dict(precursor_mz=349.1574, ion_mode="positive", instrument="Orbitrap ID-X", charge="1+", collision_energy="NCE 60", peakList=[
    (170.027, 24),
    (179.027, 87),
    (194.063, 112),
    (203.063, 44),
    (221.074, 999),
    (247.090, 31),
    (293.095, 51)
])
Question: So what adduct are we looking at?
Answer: [M+H]+
Question: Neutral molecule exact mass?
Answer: 348.1508
Question: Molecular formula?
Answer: C18H24N2O3S
Question: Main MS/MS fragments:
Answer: 293.095 C14H17N2O3S+; 247.090 C13H15N2OS+; 221.074 C11H13N2OS+; 203.063 C11H11N2S+; 179.027 C8H7N2OS+
Question: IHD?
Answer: 8
Question: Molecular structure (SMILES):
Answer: CCCCOC(=O)C(C)n1cnc2sc3c(c2c1=O)CCC(C)C3
